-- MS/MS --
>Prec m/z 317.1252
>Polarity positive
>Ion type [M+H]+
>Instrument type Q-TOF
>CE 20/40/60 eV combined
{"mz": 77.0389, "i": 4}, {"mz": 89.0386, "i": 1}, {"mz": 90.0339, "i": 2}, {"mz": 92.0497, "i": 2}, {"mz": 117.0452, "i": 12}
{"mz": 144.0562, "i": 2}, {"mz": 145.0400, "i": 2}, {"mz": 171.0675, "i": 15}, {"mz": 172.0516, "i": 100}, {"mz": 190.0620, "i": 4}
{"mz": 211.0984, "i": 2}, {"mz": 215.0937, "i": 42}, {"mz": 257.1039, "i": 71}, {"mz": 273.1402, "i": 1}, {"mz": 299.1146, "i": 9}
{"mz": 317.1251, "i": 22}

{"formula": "C15H16N4O4", "groups": "carboxylic acid, amide, benzene ring, morpholine", "smiles": "O=C(O)CC1COCCN1C(=O)c1ncn(-c2ccccc2)n1"}
